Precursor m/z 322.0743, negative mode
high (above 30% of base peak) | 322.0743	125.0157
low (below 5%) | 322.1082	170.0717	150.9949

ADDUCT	[M-H]-
CANDIDATE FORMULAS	C18H14ClN3O (-3.0 ppm), C11H13F4N5S (-3.7 ppm), C9H16F3NO8 (-3.8 ppm), C13H16F3NO3S (+4.0 ppm), C7H19ClFN5O4S (-4.5 ppm); 35 CHNOPSFCl formulas within 5 ppm
FORMULA	C18H14ClN3O
SMILES	O=C(Cc1ccc(Cl)cc1)Nc1cnc(-c2ccccc2)nc1
INSTRUMENT	Orbitrap ID-X
COLLISION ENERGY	20% (normalized)
